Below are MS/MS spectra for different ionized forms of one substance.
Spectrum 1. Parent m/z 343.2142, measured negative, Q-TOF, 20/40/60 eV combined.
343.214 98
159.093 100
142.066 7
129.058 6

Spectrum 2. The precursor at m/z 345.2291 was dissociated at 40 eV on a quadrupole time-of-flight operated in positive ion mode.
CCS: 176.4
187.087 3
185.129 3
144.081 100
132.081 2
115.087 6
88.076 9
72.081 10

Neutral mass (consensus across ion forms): 344.2215 from 343.2142 as [M-H]-; 344.2218 from 345.2291 as [M+H]+
1. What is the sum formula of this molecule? C19H28N4O2
2. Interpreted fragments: from the [M-H]- precursor, 159.093 C10H11N2-; 142.066 C10H8N-; 129.058 C9H7N-
3. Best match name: 3-[2-(1H-indol-3-yl)ethyl]-1-[2-methyl-2-(morpholin-4-yl)propyl]urea
4. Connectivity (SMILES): CC(C)(CNC(=O)NCCc1c[nH]c2ccccc12)N1CCOCC1
